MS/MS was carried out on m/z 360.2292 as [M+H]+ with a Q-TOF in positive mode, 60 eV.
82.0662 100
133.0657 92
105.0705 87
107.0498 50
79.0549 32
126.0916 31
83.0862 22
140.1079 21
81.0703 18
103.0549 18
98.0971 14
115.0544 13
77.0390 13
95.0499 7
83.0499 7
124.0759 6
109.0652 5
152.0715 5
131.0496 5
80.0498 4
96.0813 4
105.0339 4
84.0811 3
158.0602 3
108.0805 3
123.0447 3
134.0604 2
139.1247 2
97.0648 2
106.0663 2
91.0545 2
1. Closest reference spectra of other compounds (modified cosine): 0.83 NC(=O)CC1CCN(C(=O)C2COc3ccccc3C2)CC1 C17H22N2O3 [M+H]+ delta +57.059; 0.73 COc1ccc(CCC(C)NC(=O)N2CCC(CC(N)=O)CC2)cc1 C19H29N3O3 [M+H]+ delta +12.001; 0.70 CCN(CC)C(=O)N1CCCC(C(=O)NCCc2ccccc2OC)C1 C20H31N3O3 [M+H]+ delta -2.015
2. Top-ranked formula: C20H29N3O3
3. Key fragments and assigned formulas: 133.0657 C9H9O+, 107.0498 C7H7O+, 105.0705 C8H9+, 82.0662 C5H8N+, 79.0549 C6H7+
4. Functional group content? amide; urea; benzene ring; piperidine
5. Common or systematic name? N-[(1R,2S)-2-(4-ethoxyphenyl)cyclopropyl]-4-[(methylcarbamoyl)methyl]piperidine-1-carboxamide
6. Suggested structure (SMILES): CCOc1ccc(C2CC2NC(=O)N2CCC(CC(=O)NC)CC2)cc1
